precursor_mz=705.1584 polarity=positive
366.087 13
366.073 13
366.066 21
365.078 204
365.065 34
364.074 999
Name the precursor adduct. [2M+Na]+. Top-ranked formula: C14H16FN3O4S. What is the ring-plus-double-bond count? 8. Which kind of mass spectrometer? Bruker timsTOF Pro 2. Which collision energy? 40 eV. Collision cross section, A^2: 246.6.
